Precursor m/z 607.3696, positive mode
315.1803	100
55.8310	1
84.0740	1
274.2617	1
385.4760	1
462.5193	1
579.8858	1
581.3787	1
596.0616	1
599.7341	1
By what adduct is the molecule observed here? [2M+Na]+
Enter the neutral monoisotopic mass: 292.1899
What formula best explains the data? C15H24N4O2
Determine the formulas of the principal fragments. 315.1803 C15H24N4NaO2+
Instrument: Bruker timsTOF Pro 2
Which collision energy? 20 eV
CCS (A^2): 235.8
